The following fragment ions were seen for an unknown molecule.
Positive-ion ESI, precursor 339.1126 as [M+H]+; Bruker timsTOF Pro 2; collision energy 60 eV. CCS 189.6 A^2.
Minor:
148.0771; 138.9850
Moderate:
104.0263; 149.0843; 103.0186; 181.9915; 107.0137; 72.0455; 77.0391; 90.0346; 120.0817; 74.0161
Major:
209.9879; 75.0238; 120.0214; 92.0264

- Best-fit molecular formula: C14H18N4O4S
- Functional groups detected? amide, sulfonamide, benzene ring
- Candidate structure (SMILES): CCCc1nnc(NS(=O)(=O)c2ccc(C(=O)N(C)C)cc2)o1
